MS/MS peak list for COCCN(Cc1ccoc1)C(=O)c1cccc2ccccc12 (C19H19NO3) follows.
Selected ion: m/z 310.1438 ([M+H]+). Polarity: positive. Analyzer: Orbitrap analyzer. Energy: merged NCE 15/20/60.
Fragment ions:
(53.038, 58);(76.076, 40);(81.033, 414);(102.055, 102);(141.070, 61);(145.064, 320);(155.049, 1000);(207.081, 44);(235.075, 465);(278.118, 71);(310.144, 121)
